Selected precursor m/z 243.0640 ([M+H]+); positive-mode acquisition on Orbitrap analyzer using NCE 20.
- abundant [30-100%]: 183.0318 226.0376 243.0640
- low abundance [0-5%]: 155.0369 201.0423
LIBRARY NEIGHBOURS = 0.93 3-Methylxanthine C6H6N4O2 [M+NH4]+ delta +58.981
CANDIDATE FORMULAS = C9H19ClOS2 (+0.6 ppm), C9H11ClN4O2 (-1.4 ppm), C7H7FN6O3 (+1.5 ppm), C5H9F3N6S (+2.4 ppm), C7H15FN2O2S2 (+3.4 ppm); 14 CHNOPSFCl formulas within 5 ppm
FORMULA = C9H11ClN4O2
FRAGMENTS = 226.0376 C9H9ClN3O2+; 201.0423 C8H10ClN2O2+; 183.0318 C8H8ClN2O+
NEUTRAL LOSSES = H3N (ammonia) to 226.0376
CLASS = Pyrimidines and pyrimidine derivatives
SMILES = N=C1CCCN1Cc1nc(O)nc(O)c1Cl
NAME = Tipiracil
